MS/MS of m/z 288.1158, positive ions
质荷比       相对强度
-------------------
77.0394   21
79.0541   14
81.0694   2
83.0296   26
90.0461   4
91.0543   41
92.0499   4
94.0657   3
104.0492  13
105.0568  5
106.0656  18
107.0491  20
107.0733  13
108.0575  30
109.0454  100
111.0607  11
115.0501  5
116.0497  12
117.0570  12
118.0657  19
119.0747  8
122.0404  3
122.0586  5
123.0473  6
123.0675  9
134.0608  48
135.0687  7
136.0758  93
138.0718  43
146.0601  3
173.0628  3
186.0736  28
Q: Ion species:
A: [M+H]+
Q: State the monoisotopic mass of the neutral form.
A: 287.1081
Q: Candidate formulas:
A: C12H15F2N3O3 (+1.3 ppm), C10H17F4N3S (+2.1 ppm), C10H20F2NO4P (-4.5 ppm), C9H22ClN3O3S (+5.2 ppm), C7H18FN5O4S (+7.6 ppm); 29 CHNOPSFCl formulas within 10 ppm
Q: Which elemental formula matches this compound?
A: C12H15F2N3O3
Q: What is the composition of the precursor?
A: C12H16F2N3O3+
Q: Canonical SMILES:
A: CNC(=O)NC(=O)CNc1cccc(OC(F)F)c1C
Q: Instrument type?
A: Bruker timsTOF Pro 2
Q: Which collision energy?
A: 60 eV
Q: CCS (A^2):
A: 165.1
